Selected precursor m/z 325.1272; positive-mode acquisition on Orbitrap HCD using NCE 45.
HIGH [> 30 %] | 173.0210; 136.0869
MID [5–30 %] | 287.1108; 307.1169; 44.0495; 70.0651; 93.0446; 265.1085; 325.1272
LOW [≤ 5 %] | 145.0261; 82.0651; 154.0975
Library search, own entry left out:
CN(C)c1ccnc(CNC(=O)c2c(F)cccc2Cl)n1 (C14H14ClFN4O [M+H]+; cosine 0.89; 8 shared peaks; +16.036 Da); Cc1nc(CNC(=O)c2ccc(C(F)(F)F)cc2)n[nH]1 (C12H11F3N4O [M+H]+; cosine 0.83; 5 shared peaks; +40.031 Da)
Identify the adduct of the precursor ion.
[M+H]+
Which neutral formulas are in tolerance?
C15H15F3N4O (+0.4 ppm), C13H12N10O (+1.1 ppm), C12H25ClN4S2 (-3.1 ppm), C11H17N8O2P (-4.0 ppm); 27 CHNOPSFCl formulas within 5 ppm
Which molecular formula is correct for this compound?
C15H15F3N4O
Losses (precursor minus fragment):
H2O (water) to 307.1169
What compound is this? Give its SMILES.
O=C(NCc1nccc(N(C)C)n1)c1ccccc1C(F)(F)F
